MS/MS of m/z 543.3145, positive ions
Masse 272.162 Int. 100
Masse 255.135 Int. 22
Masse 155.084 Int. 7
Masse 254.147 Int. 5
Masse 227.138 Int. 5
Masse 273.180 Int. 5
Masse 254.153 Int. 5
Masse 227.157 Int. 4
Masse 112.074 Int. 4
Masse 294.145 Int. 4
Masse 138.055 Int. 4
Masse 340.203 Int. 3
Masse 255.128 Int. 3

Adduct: [2M+H]+
Assigned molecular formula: C12H21N3O4
Which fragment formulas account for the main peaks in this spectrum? 272.162 C12H22N3O4+, 227.138 C11H19N2O3+, 138.055 C7H8NO2+
List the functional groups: carboxylic acid, amide, urea, piperidine
Which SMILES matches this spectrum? CC(C)N(CC(=O)O)C(=O)C1CCCN(C(N)=O)C1
MS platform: Bruker timsTOF Pro 2
Collision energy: 20/40/60 eV combined
CCS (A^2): 283.8
